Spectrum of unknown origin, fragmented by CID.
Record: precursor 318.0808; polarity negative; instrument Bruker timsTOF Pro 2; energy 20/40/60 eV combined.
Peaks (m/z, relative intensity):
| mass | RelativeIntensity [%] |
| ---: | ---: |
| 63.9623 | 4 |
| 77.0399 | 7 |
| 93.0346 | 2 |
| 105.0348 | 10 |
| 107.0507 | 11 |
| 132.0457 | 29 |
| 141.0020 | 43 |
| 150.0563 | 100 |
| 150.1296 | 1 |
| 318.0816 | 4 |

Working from [M-H]-: M = 318.0808 + 1.0073 = 319.0881 Da.
Mass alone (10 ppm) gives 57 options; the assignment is C16H17NO4S, error +0.8 ppm, RDBE 9.
Explained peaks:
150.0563 C8H8NO2-, loss of C8H8O2S
141.0020 C6H5O2S-, loss of C10H11NO2
132.0457 C8H6NO-, loss of C8H10O3S
107.0507 C7H7O-, loss of C9H9NO3S
105.0348 C7H5O-, loss of C9H11NO3S
77.0399 C6H5-, loss of C10H11NO4S
63.9623 O2S-, loss of C16H16NO2
Substructures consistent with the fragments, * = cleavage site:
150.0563 *NC(=O)c1ccc(C)cc1O
141.0020 *S(=O)(=O)c1ccccc1
132.0457 *NC(=O)c1ccc(C)cc1*
107.0507 *c1ccc(C)cc1O
The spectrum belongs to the C16H17NO4S compound Cc1ccc(C(=O)NCCS(=O)(=O)c2ccccc2)c(O)c1.
